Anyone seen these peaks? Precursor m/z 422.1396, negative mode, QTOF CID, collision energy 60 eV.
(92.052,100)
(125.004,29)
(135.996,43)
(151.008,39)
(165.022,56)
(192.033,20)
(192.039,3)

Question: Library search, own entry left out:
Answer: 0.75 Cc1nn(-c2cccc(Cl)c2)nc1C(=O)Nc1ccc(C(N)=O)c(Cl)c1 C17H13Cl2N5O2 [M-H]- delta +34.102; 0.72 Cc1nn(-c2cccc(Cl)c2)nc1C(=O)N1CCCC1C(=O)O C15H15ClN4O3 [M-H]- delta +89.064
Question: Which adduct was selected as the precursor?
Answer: [M-H]-
Question: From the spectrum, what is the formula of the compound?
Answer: C22H22ClN5O2
Question: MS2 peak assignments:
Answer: 192.033 C9H7ClN3-; 92.052 C6H6N-
Question: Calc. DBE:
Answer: 14
Question: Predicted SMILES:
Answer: Cc1nn(-c2cccc(Cl)c2)nc1C(=O)N1CCC(C(=O)Nc2ccccc2)CC1
